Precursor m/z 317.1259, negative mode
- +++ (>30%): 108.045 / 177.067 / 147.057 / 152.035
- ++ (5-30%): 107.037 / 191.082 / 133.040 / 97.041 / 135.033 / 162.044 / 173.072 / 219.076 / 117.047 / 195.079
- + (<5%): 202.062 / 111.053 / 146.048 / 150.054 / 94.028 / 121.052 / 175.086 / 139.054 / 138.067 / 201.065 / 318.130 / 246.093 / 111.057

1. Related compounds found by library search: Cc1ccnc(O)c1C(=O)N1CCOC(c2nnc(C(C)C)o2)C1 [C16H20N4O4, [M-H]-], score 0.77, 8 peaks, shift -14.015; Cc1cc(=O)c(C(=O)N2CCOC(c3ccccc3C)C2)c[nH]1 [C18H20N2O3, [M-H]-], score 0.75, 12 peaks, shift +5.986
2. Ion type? [M-H]-
3. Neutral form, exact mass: 318.1328
4. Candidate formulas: C15H18N4O4 (+1.2 ppm), C8H23FN6O2S2 (+7.5 ppm), C15H19ClN6 (-8.8 ppm); 44 CHNOPSFCl formulas within 10 ppm
5. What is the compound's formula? C15H18N4O4
6. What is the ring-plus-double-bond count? 9
7. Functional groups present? amide, pyridine, morpholine
8. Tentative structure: n1nc(C2CN(C(=O)c3cncc(C)c3O)CCO2)oc1CC
9. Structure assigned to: 3-[2-(5-ethyl-1,3,4-oxadiazol-2-yl)morpholine-4-carbonyl]-5-methylpyridin-4-ol
10. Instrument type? Bruker timsTOF Pro 2
11. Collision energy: 40 eV
12. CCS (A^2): 174.4
